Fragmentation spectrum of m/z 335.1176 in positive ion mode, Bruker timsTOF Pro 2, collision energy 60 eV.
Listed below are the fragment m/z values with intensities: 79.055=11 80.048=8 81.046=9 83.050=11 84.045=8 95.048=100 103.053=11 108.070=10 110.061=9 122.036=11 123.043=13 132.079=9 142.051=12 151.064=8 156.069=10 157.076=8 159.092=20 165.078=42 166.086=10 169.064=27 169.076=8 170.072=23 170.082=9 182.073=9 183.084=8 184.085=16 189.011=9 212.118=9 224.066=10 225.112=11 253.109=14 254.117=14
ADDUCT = [M+H]+
FORMULA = C15H18N4O3S
GROUPS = lactam, sulfonamide, benzene ring, pyrazole
SMILES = CCc1cccc(S(=O)(=O)Nc2cc3n(n2)CCN(C)C3=O)c1
